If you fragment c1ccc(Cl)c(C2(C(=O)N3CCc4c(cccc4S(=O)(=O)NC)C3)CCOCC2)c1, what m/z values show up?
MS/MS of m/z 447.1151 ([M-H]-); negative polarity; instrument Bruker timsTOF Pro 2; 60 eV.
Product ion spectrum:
strong (>30%): 202.088 [C12H12NO2-]
medium (5-30%): 103.055 [C8H7-] 130.067 [C9H8N-] 141.071 [C11H9-] 157.052 172.077 [C11H10NO-]
weak (<5%): 129.068 144.044 [C9H6NO-] 157.063 158.060 [C10H8NO-] 159.083 [C11H11O-]
